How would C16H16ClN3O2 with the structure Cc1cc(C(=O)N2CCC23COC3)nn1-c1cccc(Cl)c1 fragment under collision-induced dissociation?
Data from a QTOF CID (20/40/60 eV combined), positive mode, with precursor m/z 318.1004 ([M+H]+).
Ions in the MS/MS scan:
318.102,191;
248.059,64;
219.033,1000;
218.049,60;
176.015,29;
156.069,94;
155.061,179;
150.011,29
